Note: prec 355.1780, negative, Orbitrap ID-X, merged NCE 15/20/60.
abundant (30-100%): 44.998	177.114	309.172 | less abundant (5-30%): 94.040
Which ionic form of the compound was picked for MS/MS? [M+HCOO]-. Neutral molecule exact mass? 310.1794. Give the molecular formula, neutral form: C18H22N4O. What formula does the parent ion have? C19H23N4O3-. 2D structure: C1(Nc2ccncn2)CCN(C(=O)CCc2ccccc2)CC1.
